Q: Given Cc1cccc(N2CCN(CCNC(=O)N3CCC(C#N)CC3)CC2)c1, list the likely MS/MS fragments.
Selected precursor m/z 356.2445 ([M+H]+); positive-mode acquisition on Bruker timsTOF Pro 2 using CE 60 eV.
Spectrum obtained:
>30%: 94.065, 137.072, 180.114
5-30%: 67.054, 77.039, 109.076, 113.071, 118.065, 119.073, 134.097, 136.087, 174.115
CCS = 191.4
